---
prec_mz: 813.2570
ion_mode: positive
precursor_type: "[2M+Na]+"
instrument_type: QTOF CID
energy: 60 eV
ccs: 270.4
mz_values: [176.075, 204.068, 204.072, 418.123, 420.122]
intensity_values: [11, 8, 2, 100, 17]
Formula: C18H25N3O3S2
Rdbe: 8
Smiles: CCS(=O)(=O)N1CCCC(C(=O)Nc2sc3c(c2C#N)CCCCC3)C1
